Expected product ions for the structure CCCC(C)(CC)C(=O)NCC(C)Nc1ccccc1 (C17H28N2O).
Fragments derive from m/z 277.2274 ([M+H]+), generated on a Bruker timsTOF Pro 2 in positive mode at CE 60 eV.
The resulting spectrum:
LARGE (> 30 %): 126.093 / 118.066
MEDIUM (5–30 %): 140.108 / 134.098 / 132.081 / 112.077 / 106.066 / 91.055 / 81.070
SMALL (≤ 5 %): 184.171 / 120.083 / 117.058 / 104.050 / 94.067 / 93.058 / 92.051
CCS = 171.0
